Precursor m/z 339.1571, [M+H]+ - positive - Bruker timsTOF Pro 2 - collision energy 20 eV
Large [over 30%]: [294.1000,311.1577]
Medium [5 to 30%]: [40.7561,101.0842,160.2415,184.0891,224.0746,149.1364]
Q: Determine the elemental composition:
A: C17H18N6O2
Q: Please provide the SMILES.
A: CCNC(=O)c1ccc(C)c(NC(=O)c2cnc3c(c2)nnn3C)c1
Q: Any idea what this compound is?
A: N-[5-(ethylcarbamoyl)-2-methylphenyl]-3-methyl-3H-[1,2,3]triazolo[4,5-b]pyridine-6-carboxamide
